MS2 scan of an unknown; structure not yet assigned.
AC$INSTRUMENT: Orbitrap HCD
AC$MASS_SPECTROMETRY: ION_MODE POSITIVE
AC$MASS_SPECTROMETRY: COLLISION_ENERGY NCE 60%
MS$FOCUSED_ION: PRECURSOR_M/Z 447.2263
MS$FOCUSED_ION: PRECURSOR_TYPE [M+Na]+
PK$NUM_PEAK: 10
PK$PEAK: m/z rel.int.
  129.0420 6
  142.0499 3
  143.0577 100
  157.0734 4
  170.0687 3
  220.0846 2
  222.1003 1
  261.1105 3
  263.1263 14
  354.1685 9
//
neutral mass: 424.2375
formula: C26H28N6
smiles: C(CN(Cc1ccccn1)Cc1ccccn1)N(Cc1ccccn1)Cc1ccccn1
name: TPEN
